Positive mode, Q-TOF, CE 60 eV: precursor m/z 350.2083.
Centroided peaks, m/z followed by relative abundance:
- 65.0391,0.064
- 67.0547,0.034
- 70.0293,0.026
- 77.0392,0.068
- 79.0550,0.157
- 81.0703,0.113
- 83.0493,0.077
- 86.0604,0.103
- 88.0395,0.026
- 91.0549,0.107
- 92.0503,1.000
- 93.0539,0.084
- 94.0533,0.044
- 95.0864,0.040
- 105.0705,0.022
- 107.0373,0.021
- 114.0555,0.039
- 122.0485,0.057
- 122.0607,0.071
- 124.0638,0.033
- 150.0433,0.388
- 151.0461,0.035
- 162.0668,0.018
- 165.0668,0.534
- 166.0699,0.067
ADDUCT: [M+H]+
NEUTRAL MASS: 349.2002
PRECURSOR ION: C18H28N3O4+
FRAGMENTS: 165.0668 C8H9N2O2+; 150.0433 C7H6N2O2+; 92.0503 C6H6N+; 91.0549 C7H7+; 86.0604 C4H8NO+; 83.0493 C5H7O+; 81.0703 C6H9+; 79.0550 C6H7+
FORMULA: C18H27N3O4
RDBE: 7
GROUPS: methoxy; urea; pyridine; morpholine
SMILES: COc1ccc(C)nc1NC(=O)N1CCOCC1CC1CCOCC1
